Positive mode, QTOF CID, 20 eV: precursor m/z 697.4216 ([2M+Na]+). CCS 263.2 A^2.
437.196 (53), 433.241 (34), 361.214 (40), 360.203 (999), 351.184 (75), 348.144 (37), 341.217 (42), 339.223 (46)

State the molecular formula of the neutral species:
C21H27N3O
Ion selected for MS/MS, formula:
C42H54N6NaO2+
Degrees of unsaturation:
10
